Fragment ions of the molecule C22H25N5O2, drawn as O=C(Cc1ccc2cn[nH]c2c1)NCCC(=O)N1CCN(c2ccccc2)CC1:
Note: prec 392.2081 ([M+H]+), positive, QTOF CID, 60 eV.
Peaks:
**major, >30%** 163.1232 [C10H15N2+] 159.0560 [C9H7N2O+] 131.0608 [C8H7N2+] 120.0805 [C8H10N+]
**moderate, 5-30%** 132.0813 [C9H10N+] 77.0392 [C6H5+]
**minor, <5%** 189.1037 [C11H13N2O+] 161.1077 [C10H13N2+] 146.0966 [C10H12N+] 118.0643 [C8H8N+] 104.0503 [C7H6N+] 103.0544 [C8H7+]
